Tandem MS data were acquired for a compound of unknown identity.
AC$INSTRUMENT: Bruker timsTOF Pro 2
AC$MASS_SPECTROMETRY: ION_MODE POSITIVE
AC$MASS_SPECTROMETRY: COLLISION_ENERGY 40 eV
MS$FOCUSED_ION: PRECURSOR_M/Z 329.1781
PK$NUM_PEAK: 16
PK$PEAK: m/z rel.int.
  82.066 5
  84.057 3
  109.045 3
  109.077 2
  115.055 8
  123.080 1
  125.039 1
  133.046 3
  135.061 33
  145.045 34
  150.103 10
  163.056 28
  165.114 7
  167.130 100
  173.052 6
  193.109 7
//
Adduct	[M+H]+
Neutral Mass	328.1699
Precursor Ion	C18H22FN4O+
Fragments	163.056 C10H8FO+; 145.045 C10H6F+; 135.061 C9H8F+
Diagnostic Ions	109.045 = fluorobenzyl
Formula	C18H21FN4O
Rdbe	10
Groups	amide, benzene ring, piperidine, aryl fluoride
Smiles	Cn1cnnc1C1CCN(C(=O)C2CC2c2ccccc2F)CC1
